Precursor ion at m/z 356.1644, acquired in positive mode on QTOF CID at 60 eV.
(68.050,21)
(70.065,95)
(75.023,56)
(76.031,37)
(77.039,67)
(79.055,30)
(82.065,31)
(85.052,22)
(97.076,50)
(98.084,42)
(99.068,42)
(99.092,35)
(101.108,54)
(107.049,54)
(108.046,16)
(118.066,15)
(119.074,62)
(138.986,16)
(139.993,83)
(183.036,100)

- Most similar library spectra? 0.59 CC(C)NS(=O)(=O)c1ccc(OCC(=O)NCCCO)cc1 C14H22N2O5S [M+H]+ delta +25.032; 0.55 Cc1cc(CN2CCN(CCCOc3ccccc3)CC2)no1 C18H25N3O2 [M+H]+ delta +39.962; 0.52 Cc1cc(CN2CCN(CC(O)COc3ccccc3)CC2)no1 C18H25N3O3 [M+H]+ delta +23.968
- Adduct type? [M+H]+
- Formula: C16H25N3O4S
- Key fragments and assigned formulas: 183.036 C8H9NO2S+, 119.074 C8H9N+, 77.039 C6H5+, 75.023 C6H3+, 70.065 C4H8N+
- Which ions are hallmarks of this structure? 77.039 = phenyl
- Anyone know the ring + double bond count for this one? 6
- Inferred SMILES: CC(C)NS(=O)(=O)c1ccc(OCC(=O)N2CCN(C)CC2)cc1
